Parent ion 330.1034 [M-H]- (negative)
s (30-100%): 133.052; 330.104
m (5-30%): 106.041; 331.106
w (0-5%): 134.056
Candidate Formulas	C15H17N5O2S (+1.1 ppm), C12H15F6N3O (-3.8 ppm), C20H14FN3O (-4.3 ppm), C11H23ClFN3O3S (-7.8 ppm), C10H15F2N9S (-9.8 ppm); 58 CHNOPSFCl formulas within 10 ppm
Formula	C15H17N5O2S
Precursor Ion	C15H16N5O2S-
Rdbe	10
Groups	sulfone, benzene ring
Smiles	Cc1cc(CNc2ccc3nnc(C)n3n2)ccc1S(C)(=O)=O
Instrument	Bruker timsTOF Pro 2
Collision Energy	20 eV
Ccs	183.3
